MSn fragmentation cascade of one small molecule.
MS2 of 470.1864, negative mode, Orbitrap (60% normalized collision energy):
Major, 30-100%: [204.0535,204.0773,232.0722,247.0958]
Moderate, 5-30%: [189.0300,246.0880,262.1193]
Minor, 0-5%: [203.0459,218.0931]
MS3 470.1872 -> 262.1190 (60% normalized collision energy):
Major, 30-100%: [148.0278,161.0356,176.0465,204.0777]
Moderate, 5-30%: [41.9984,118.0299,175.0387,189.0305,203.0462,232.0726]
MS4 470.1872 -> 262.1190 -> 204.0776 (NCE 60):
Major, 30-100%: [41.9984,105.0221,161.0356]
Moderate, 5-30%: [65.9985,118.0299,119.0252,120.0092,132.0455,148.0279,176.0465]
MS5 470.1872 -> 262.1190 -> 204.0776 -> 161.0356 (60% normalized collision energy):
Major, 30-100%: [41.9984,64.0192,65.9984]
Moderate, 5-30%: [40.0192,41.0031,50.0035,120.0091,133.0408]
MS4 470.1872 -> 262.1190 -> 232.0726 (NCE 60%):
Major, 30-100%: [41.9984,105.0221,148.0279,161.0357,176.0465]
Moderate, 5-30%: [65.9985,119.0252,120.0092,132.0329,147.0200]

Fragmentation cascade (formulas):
C23H28N5O4S- -(C10H12N2OS)-> C13H16N3O3- -(C3H6O)-> C10H10N3O2- -(C2H5N)-> C8H5N2O2-
C23H28N5O4S- -(C10H12N2OS)-> C13H16N3O3- -(C2H6)-> C11H10N3O3-
{"adduct": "[M-H]-", "formula": "C23H29N5O4S", "smiles": "C(c1nc2cc(OC)c(OC)cc2c(=O)[nH]1)N(CC)C(=O)NCCN1CCc2sccc2C1"}
